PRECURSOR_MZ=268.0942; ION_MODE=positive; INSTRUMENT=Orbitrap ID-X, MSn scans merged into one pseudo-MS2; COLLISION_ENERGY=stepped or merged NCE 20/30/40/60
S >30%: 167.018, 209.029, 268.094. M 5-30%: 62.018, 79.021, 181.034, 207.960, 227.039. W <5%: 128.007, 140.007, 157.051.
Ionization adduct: [M+Na]+. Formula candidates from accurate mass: C12H17F2NS (0.0 ppm), C14H15NO3 (-0.9 ppm), C9H16ClN5O (+2.6 ppm), C7H15N7OS (-3.7 ppm); 8 CHNOPSFCl formulas within 5 ppm. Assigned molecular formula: C14H15NO3. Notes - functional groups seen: carboxylic acid; amide; benzene ring; piperidine; pyrrolidine. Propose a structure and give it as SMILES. O=C(O)C1C2CCC(C2)N1C(=O)c1ccccc1.
